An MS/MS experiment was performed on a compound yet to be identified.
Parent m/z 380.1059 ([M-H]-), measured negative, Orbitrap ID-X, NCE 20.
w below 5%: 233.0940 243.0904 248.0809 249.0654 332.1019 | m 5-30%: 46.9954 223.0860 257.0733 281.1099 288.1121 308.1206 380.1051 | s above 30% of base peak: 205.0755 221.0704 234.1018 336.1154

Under [M-H]-, neutral M equals 380.1059 + 1.0073 = 381.1132 Da.
Only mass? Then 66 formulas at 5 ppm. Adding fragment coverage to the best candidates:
C13H16FN9O2S 0.0 ppm, 68%
C10H17F2N9O3S -3.0 ppm, 100%
C20H19N3O3S -4.0 ppm, 100%
Coverage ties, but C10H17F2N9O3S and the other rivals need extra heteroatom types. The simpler C20H19N3O3S is right (-4.0 ppm; RDBE 13).
Formulas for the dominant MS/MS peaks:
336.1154 C19H18N3OS-, loss of carbon dioxide (CO2)
288.1121 C18H14N3O-, loss of C2H4O2S
234.1018 C15H12N3-, loss of C5H6O3S
205.0755 C14H9N2-, loss of C6H9NO3S
46.9954 CH3S-, loss of C19H15N3O3
Proposed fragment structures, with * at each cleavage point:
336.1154 *C(CCSC)NC(=O)c1cc(-c2ccccn2)nc2ccccc12
288.1121 *CCC(*)NC(=O)c1cc(-c2ccccn2)nc2ccccc12
205.0755 *c1cc(-c2ccccn2)nc2ccccc12
Correct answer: CSCCC(NC(=O)c1cc(-c2ccccn2)nc2ccccc12)C(=O)O with formula C20H19N3O3S
